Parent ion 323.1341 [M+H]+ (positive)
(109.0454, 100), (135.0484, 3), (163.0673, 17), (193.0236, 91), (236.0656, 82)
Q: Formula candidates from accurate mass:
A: C16H25Cl2FO (+0.5 ppm), C15H19FN4OS (+1.4 ppm), C10H14F4N8 (-2.9 ppm); 49 CHNOPSFCl formulas within 10 ppm
Q: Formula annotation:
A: C15H19FN4OS
Q: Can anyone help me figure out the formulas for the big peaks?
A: 236.0656 C11H11FN3S+, 193.0236 C9H6FN2S+, 109.0454 C7H6F+
Q: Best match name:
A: 2-({5-[(4-fluorophenyl)methyl]-1,3,4-thiadiazol-2-yl}(methyl)amino)-N-(propan-2-yl)acetamide
Q: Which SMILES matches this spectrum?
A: CC(C)NC(=O)CN(C)c1nnc(Cc2ccc(F)cc2)s1
Q: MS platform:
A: Bruker timsTOF Pro 2
Q: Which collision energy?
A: 40 eV
Q: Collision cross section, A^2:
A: 180.2
